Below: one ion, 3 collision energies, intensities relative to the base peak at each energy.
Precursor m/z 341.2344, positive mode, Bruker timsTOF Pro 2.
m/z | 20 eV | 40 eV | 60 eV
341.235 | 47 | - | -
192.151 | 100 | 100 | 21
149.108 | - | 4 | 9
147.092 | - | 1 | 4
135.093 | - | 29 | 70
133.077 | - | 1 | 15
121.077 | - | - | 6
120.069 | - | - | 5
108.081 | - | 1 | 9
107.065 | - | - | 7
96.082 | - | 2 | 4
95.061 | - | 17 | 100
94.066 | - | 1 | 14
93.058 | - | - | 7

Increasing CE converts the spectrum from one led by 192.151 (C11H18N3+) to one led by 95.061 (C5H7N2+).
Adduct	[M+H]+
Fragments	192.151 C11H18N3+, 135.093 C8H11N2+, 133.077 C8H9N2+, 95.061 C5H7N2+, 94.066 C6H8N+
Formula	C20H28N4O
Smiles	c1(NC(=O)C(C)N2CCC(Cc3cnn(C)c3)C2)cc(C)ccc1C
